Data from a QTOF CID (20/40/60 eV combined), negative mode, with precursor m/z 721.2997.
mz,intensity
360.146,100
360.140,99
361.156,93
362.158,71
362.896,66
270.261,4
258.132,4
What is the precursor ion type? [2M-H]-. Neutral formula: C20H19N5O2. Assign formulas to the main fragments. 360.146 C20H18N5O2-.
